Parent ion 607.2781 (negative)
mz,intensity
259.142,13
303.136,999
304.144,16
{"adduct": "[2M-H]-", "neutral_mass": "304.1423", "formula": "C16H20N2O4", "fragments": "303.136 C16H19N2O4-", "rdbe": "8", "instrument": "Bruker timsTOF Pro 2", "collision_energy": "20 eV", "ccs": "247.1"}
